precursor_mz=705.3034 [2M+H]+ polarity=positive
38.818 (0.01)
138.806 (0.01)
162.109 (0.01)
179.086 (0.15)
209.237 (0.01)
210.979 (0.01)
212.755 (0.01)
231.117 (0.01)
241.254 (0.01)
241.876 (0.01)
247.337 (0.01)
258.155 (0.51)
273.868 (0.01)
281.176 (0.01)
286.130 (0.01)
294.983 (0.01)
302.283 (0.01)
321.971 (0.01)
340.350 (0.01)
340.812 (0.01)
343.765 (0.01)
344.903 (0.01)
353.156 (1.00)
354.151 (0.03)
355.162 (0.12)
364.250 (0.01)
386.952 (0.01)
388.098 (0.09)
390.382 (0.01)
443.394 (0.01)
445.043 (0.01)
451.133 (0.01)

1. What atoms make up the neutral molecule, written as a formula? C14H28N2O4S2
2. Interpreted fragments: 353.156 C14H29N2O4S2+
3. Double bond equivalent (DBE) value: 2
4. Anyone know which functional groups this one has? sulfonamide, piperidine
5. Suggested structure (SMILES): C1CCN(S(=O)(=O)CCC2CCCCC2)CC1NS(C)(=O)=O
6. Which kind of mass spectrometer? Bruker timsTOF Pro 2
7. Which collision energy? 20/40/60 eV combined
8. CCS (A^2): 252.3
